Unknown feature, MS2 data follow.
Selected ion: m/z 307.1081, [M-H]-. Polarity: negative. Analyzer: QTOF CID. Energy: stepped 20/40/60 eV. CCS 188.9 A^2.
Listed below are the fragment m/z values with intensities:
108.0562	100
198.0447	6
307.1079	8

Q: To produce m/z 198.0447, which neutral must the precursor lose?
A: C5H7N3
Q: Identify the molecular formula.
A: C13H17ClN6O
Q: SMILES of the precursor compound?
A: CC(C)c1ncc(Cl)c(C(=O)NC(C)(C)c2nnc[nH]2)n1
